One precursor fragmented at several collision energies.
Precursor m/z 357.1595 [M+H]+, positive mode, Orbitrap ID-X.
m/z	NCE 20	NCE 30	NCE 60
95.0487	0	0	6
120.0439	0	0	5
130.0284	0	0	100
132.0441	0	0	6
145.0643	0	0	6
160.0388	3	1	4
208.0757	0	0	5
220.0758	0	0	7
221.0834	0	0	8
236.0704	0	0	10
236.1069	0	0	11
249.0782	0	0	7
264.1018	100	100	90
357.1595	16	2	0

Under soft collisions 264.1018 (C17H14NO2+) leads; under hard collisions 130.0284 (C8H4NO+) leads.
formula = C23H20N2O2
smiles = CC1Cc2cc(C3Nc4ccccc4C(=O)N3c3ccccc3)ccc2O1
